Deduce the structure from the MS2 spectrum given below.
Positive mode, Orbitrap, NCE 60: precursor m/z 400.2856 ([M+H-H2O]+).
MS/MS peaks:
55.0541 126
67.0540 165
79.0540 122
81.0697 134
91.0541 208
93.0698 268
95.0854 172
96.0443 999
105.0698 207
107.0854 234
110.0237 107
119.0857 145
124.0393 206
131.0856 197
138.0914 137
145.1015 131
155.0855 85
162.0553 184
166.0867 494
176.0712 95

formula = C25H39NO4
groups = lactam; ketone; alcohol; methoxy
smiles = C1(C)C(C)=CC2C=C(C)CCCC(O)C(OC)CC(=O)C23C(=O)NC(CC(C)C)C13
